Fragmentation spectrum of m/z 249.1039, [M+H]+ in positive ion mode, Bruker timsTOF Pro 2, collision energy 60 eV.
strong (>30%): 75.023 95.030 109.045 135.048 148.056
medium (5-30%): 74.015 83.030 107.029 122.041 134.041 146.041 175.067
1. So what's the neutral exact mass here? 248.0961
2. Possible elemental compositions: C13H13FN2O2 (+2.1 ppm), C8H14ClFN6 (+5.5 ppm), C8H13F5N2O (+7.3 ppm), C6H10F2N8O (+8.3 ppm); 17 CHNOPSFCl formulas within 10 ppm
3. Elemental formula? C13H13FN2O2
4. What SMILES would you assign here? Fc1cccc(-n2ncc(C(=O)O)c2CCC)c1
